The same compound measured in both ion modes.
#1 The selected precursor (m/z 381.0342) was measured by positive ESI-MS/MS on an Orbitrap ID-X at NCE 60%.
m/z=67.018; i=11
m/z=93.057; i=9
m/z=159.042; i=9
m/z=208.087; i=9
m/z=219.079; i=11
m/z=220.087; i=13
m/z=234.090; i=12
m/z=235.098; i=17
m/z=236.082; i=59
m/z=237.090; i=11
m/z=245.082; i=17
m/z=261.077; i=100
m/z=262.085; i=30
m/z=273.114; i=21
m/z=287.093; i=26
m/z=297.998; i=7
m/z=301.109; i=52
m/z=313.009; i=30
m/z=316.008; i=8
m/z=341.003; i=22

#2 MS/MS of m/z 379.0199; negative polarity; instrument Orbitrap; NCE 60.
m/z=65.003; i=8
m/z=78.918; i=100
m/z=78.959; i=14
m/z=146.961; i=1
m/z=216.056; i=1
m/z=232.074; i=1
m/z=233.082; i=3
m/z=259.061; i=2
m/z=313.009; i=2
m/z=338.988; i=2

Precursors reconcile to 380.0269 from 381.0342 as [M+H]+, 380.0272 from 379.0199 as [M-H]-.
Q: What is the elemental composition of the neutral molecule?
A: C18H13BrN4O
Q: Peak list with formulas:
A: from the [M-H]- precursor, 78.918 Br-, 65.003 C4HO-
Q: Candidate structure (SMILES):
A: CC#CC(=O)Nc1ccc2ncnc(Nc3cccc(Br)c3)c2c1
